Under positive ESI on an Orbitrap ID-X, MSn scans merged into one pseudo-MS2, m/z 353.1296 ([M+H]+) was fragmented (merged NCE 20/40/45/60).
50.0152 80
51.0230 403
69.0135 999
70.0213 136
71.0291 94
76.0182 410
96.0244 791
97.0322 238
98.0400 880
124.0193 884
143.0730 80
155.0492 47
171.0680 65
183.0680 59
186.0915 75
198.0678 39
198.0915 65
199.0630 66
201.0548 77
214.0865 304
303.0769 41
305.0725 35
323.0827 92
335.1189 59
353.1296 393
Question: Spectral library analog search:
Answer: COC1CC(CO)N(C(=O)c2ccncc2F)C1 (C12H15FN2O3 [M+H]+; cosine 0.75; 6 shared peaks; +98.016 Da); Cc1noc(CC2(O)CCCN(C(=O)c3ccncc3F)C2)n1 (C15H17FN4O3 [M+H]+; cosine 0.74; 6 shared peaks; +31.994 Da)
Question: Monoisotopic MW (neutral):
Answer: 352.1223
Question: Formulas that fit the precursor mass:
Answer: C20H17FN2O3 (0.0 ppm), C16H21F4O2P (+2.3 ppm), C14H23Cl2FN4O (-2.8 ppm); 45 CHNOPSFCl formulas within 5 ppm
Question: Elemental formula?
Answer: C20H17FN2O3
Question: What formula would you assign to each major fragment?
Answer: 214.0865 C13H12NO2+; 124.0193 C6H3FNO+; 98.0400 C5H5FN+; 96.0244 C5H3FN+; 76.0182 C5H2N+
Question: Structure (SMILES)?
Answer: COc1ccc(OC)c(-c2ccc(NC(=O)c3ccncc3F)cc2)c1
Question: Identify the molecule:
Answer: Synta66
